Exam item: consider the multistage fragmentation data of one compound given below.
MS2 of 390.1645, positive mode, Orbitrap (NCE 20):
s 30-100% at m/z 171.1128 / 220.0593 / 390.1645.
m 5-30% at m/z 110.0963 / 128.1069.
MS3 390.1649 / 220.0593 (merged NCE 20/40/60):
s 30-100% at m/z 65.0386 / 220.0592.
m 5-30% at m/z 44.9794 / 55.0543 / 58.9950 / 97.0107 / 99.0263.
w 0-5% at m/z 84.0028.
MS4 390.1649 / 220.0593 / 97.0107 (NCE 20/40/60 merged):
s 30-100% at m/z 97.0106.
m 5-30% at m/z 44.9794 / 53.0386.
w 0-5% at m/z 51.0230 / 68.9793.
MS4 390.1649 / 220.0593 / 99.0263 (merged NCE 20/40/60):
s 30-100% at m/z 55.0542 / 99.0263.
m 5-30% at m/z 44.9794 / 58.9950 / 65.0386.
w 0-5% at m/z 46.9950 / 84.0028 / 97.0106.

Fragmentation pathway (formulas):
C20H25FN3O2S+, minus C8H14N2O2 gives C12H11FNS+
Adduct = [M+H]+
Formula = C20H24FN3O2S
Smiles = CC(C)(NC(=O)OC1CN2CCC1CC2)c1csc(-c2ccc(F)cc2)n1
Name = Ibiglustat
